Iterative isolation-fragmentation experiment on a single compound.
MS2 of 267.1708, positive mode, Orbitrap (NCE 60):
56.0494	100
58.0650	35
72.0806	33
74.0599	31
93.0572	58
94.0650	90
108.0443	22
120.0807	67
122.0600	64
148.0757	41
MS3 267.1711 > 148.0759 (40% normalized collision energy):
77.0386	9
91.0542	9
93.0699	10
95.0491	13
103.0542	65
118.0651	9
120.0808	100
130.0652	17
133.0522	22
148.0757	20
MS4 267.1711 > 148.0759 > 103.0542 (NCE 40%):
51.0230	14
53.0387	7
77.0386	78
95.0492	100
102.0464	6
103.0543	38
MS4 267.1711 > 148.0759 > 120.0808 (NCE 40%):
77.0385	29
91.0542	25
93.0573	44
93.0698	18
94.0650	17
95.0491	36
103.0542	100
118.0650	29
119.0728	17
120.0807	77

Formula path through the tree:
C14H23N2O3+ -(C5H13NO2)-> C9H10NO+ -(CH3NO)-> C8H7+
C14H23N2O3+ -(C5H13NO2)-> C9H10NO+ -(CO)-> C8H10N+
{"adduct": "[M+H]+", "formula": "C14H22N2O3", "class": "Benzenoids > Benzene and substituted derivatives > Anilides", "smiles": "CC(=O)Nc1ccc(OCC(O)CNC(C)C)cc1", "name": "practolol"}
